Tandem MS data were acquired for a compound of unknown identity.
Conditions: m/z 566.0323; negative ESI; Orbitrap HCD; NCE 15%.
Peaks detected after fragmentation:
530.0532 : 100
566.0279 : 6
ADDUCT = [M+Cl]-
FORMULA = C21H21F3IN3O2
GROUPS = amide; alcohol; secondary amine; aniline nitrogen; benzene ring; piperidine; aryl fluoride
SMILES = O=C(c1ccc(F)c(F)c1Nc1ccc(I)cc1F)N1CC(O)(C2CCCCN2)C1
NAME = Cobimetinib
